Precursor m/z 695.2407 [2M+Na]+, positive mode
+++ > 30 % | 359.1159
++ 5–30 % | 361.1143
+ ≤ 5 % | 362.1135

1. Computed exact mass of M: 336.1256
2. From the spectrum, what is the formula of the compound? C15H20N4O3S
3. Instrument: Bruker timsTOF Pro 2
4. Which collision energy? 20/40/60 eV combined
5. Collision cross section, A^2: 248.3
